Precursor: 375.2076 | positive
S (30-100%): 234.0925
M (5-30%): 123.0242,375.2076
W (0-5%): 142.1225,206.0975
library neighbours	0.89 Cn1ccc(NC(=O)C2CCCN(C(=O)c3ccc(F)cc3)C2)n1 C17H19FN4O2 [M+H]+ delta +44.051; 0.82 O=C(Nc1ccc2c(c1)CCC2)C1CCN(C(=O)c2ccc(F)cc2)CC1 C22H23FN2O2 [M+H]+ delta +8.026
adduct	[M+H]+
formula	C21H27FN2O3
fragments	234.0925 C13H13FNO2+; 206.0975 C12H13FNO+; 142.1225 C8H16NO+; 123.0242 C7H4FO+
rdbe	9
smiles	O=C(c1ccc(F)cc1)N1CCCC(C(=O)N2CCOC3CCCCC32)C1
name	4-[1-(4-fluorobenzoyl)piperidine-3-carbonyl]-octahydro-2H-1,4-benzoxazine
instrument	Orbitrap ID-X
collision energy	20% (normalized)
